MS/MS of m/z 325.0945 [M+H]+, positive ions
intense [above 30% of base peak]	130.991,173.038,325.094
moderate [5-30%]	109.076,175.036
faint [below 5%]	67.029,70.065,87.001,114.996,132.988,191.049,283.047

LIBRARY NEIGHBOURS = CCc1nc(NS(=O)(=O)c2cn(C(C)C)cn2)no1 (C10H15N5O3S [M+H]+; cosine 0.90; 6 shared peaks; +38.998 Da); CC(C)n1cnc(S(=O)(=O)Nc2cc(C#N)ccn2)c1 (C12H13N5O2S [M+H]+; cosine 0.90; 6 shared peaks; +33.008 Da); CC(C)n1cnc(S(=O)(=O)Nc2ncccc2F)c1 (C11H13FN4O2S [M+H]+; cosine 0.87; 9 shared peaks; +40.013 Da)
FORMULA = C11H15F3N4O2S
FRAGMENTS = 173.038 C6H9N2O2S+; 130.991 C3H3N2O2S+; 109.076 C6H9N2+
RDBE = 5
GROUPS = nitrile; sulfonamide; imidazole; trifluoromethyl
SMILES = c1c(S(=O)(=O)N(CCC#N)CC(F)(F)F)ncn1C(C)C
INSTRUMENT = Bruker timsTOF Pro 2
COLLISION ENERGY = stepped 20/40/60 eV
CCS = 161.7
